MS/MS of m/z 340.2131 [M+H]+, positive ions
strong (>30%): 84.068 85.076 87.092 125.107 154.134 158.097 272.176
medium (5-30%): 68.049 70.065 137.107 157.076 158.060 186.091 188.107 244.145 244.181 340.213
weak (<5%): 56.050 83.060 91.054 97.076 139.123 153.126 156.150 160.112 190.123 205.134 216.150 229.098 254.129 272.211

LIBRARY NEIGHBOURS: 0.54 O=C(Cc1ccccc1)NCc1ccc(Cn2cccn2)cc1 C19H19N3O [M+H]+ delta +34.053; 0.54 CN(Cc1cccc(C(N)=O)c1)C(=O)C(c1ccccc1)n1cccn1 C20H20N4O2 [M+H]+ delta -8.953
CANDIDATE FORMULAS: C19H25N5O (-0.3 ppm), C11H29N7O3S (+1.7 ppm), C16H34FNOS2 (-2.2 ppm), C18H29NO5 (+3.7 ppm), C16H31F2NO2S (+4.3 ppm); 10 CHNOPSFCl formulas within 5 ppm
FORMULA: C19H25N5O
GROUPS: amide; secondary amine; tertiary amine; benzene ring; piperazine; pyrrolidine; pyrazole
SMILES: O=C(C(c1ccccc1)n1cccn1)N1CCC(N2CCNCC2)C1
INSTRUMENT: Orbitrap ID-X
COLLISION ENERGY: NCE 30
